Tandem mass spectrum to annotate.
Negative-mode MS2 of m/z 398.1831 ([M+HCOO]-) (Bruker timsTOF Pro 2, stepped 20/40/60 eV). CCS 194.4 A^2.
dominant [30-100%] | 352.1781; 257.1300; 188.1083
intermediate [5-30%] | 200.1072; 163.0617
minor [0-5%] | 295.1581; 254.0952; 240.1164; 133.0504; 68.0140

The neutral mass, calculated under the [M+HCOO]- assumption, is 398.1831 - 44.9982 = 353.1849 Da.
Q: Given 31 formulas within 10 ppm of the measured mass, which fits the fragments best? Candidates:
C19H23N5O2 -0.8 ppm, 100%
C14H24ClN9 +1.6 ppm, 100%
C16H24FN5O3 -4.0 ppm, 100%
C17H28N3O3P -5.5 ppm, 100%
C17H22F3N5 +6.1 ppm, 99%
Product-ion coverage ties C19H23N5O2 with C14H24ClN9; formula assigned as C19H23N5O2 (-0.8 ppm, RDBE 11).
Can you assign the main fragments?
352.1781 C19H22N5O2-, loss of formic acid from the adduct (CH2O2)
257.1300 C15H17N2O2-, loss of C5H7N3O2
200.1072 C13H14NO-, loss of C7H10N4O3
188.1083 C12H14NO-, loss of C8H10N4O3
163.0617 C7H7N4O-, loss of C13H17NO3
Likely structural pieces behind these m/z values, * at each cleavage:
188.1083 *CN(*)C(=O)c1ccc2c(c1)CCCC2
Annotation: CNC(=O)C1Cn2c(C)nnc2CN1C(=O)c1ccc2c(c1)CCCC2, C19H23N5O2
